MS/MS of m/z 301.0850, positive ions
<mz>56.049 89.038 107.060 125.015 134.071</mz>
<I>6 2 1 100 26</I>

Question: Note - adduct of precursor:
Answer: [M+H]+
Question: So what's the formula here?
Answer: C15H13ClN4O
Question: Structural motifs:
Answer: amide, benzene ring, imidazole, aryl chloride
Question: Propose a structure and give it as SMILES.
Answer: Cc1cn2nc(C(=O)NCc3ccccc3Cl)ccc2n1
Question: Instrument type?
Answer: Orbitrap ID-X
Question: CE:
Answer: NCE 60%
